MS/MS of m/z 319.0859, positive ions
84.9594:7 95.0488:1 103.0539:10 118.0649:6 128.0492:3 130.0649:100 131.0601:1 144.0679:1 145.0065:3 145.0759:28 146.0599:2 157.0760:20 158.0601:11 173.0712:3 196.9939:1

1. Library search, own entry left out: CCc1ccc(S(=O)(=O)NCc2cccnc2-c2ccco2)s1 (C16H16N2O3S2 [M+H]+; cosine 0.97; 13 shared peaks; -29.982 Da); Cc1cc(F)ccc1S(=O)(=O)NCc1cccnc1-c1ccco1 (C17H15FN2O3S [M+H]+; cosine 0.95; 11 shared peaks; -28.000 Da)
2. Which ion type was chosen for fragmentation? [M+H]+
3. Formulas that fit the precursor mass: C14H14N4O3S (-0.1 ppm), C10H18F3N2O2PS (+2.4 ppm), C9H15ClN8OS (+2.6 ppm), C7H17ClFN6O3P (+4.4 ppm); 37 CHNOPSFCl formulas within 5 ppm
4. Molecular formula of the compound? C14H14N4O3S
5. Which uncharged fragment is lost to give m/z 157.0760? C4H6N2O3S
6. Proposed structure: Cn1cc(S(=O)(=O)NCc2cccnc2-c2ccco2)cn1
7. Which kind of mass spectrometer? Orbitrap ID-X
8. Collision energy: 60% (normalized)
